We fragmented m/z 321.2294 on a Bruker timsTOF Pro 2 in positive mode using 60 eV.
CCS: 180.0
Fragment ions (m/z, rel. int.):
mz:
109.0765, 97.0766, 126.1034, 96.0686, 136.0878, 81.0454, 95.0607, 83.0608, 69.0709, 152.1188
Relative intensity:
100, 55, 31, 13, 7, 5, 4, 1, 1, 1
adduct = [M+H]+
formula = C17H28N4O2
smiles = CC(NC(=O)CC1CCCCC1)C(=O)NCCc1nccn1C
